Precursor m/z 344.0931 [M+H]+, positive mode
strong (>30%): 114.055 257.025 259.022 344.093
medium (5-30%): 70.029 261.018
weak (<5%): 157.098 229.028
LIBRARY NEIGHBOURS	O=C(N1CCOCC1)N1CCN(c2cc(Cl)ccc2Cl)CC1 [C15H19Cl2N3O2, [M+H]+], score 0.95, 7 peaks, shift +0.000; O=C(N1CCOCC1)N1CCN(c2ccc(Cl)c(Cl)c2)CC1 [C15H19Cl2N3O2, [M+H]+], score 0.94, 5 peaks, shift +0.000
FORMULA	C15H19Cl2N3O2
PRECURSOR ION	C15H20Cl2N3O2+
FRAGMENTS	257.025 C11H11Cl2N2O+; 114.055 C5H8NO2+; 70.029 C3H4NO+
SMILES	O=C(N1CCOCC1)N1CCN(c2cccc(Cl)c2Cl)CC1
NAME	4-[4-(2,3-dichlorophenyl)piperazine-1-carbonyl]morpholine
INSTRUMENT	Bruker timsTOF Pro 2
COLLISION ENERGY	20 eV
CCS	174.6
